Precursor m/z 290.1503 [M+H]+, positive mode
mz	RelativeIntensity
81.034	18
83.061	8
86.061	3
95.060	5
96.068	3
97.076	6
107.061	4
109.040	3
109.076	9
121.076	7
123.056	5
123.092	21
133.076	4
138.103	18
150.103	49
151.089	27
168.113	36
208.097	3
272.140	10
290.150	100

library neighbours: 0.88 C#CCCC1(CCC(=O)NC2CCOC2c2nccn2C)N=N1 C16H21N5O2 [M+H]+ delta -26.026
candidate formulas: C15H19N3O3 (+1.3 ppm), C10H19F4N3O2 (+5.8 ppm), C8H16FN9O2 (+6.7 ppm); 19 CHNOPSFCl formulas within 10 ppm
formula: C15H19N3O3
fragments: 272.140 C15H18N3O2+; 168.113 C8H14N3O+; 150.103 C8H12N3+; 138.103 C7H12N3+; 123.092 C7H11N2+; 109.076 C6H9N2+; 83.061 C4H7N2+; 81.034 C5H5O+
smiles: Cn1ccnc1C1OCCC1NC(=O)CCc1ccco1
instrument: Bruker timsTOF Pro 2
collision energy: stepped 20/40/60 eV
ccs: 162.6
